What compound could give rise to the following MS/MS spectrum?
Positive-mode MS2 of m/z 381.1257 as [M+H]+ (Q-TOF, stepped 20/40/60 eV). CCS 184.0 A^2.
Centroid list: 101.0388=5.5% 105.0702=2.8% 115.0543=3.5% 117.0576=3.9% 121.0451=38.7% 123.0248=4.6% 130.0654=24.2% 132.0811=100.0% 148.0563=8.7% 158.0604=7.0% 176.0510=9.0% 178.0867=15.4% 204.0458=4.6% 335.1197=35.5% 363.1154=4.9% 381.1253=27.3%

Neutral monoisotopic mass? 380.1172
The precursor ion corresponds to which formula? C21H18FN2O4+
Fragment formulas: 335.1197 C20H16FN2O2+, 132.0811 C9H10N+, 130.0654 C9H8N+
Give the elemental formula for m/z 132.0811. C9H10N+
What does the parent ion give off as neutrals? CH2O2 (formic acid (or H2O + CO)) to 335.1197
Proposed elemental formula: C21H17FN2O4
What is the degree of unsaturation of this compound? 14
Groups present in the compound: carboxylic acid; amide; benzene ring; aryl fluoride
Q: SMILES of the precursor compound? O=C(O)C1Cc2ccccc2CN1C(=O)Cc1coc(-c2ccc(F)cc2)n1
